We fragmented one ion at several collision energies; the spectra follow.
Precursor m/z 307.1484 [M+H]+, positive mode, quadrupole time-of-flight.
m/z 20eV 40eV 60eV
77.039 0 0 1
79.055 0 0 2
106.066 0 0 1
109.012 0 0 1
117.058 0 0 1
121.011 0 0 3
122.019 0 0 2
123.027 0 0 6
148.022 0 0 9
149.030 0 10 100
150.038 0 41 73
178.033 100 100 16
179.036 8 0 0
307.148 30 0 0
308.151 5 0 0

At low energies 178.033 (C9H8NOS+) dominates the spectrum; 149.030 (C8H7NS+) does so at high energies.
{"fragments": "178.033 C9H8NOS+, 150.038 C8H8NS+, 149.030 C8H7NS+", "formula": "C16H22N2O2S", "smiles": "Cn1c(=O)sc2cc(CN3CCC(C)(CO)CC3)ccc21"}
